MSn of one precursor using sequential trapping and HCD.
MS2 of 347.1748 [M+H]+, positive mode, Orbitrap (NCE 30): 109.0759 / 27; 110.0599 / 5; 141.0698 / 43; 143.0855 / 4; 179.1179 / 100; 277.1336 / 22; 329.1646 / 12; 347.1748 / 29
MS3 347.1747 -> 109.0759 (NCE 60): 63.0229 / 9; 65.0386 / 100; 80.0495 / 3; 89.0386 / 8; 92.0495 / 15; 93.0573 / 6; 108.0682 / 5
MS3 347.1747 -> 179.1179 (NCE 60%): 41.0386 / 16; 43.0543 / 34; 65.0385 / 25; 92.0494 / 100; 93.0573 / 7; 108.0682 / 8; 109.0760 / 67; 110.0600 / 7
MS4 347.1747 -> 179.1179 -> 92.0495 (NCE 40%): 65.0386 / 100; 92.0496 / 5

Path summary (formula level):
C22H23N2O2+ -(C16H14O2)-> C6H9N2+
C22H23N2O2+ -(C12H8O)-> C10H15N2O+ -(C4H9NO)-> C6H6N+
1. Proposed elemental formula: C22H22N2O2
2. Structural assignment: c1c(NC(=O)Cc2cccc3ccccc23)cccc1NC(=O)C(C)C
